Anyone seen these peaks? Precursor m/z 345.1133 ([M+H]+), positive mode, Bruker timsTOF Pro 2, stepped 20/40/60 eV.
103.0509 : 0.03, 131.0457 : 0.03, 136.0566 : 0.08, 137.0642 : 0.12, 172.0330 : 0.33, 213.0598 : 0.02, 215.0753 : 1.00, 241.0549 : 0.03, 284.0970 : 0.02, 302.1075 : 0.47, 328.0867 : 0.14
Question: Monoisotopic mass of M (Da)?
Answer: 344.1051
Question: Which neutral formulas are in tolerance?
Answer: C14H18ClFN4O3 (+2.5 ppm), C14H26ClFO2S2 (+3.9 ppm), C12H18Cl2N8 (+8.4 ppm), C13H15F3N6S (+8.5 ppm), C12H12N10O3 (-9.8 ppm); 93 CHNOPSFCl formulas within 10 ppm
Question: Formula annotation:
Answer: C14H18ClFN4O3
Question: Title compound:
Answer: {1-[4-(2-chloro-4-fluorophenyl)piperazin-1-yl]-3-hydroxy-1-oxopropan-2-yl}urea
Question: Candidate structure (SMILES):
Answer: NC(=O)NC(CO)C(=O)N1CCN(c2ccc(F)cc2Cl)CC1
